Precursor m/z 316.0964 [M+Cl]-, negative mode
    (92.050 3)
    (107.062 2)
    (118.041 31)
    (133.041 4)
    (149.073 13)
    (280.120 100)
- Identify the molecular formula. C15H15N5O
- Can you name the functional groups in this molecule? amide, nitrile, pyridine
- Top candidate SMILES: N#Cc1ccc(NCCC(=O)NCc2ccccn2)nc1
- Which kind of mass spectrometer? Bruker timsTOF Pro 2
- Energy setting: stepped 20/40/60 eV
- Collision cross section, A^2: 172.9
